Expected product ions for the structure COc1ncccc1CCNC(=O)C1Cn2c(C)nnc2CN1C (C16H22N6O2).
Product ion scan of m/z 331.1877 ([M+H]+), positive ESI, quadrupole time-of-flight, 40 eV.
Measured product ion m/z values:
m/z 82.065 : 7 / 84.056 : 9 / 96.056 : 7 / 104.050 : 3 / 110.072 : 20 / 121.053 : 3 / 122.061 : 8 / 123.092 : 5 / 125.083 : 12 / 134.073 : 5 / 136.077 : 25 / 139.098 : 5 / 151.099 : 100 / 153.108 : 8 / 179.093 : 10 / 331.187 : 5.
Ion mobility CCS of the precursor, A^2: 170.9
